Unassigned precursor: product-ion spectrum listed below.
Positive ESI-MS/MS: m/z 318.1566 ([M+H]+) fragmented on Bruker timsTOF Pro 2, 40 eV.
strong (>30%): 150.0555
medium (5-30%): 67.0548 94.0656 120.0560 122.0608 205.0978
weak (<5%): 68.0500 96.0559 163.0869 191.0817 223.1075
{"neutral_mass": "317.1488", "precursor_ion": "C15H20N5O3+", "fragments": "223.1075 C11H15N2O3+; 205.0978 C11H13N2O2+; 191.0817 C10H11N2O2+; 150.0555 C8H8NO2+; 122.0608 C7H8NO+; 120.0560 C6H6N3+; 94.0656 C6H8N+; 67.0548 C5H7+", "formula": "C15H19N5O3", "rdbe": "9", "groups": "amide, methoxy, pyrrolidine", "smiles": "COC1CC(c2ncn[nH]2)N(C(=O)c2coc(CC3CC3)n2)C1"}
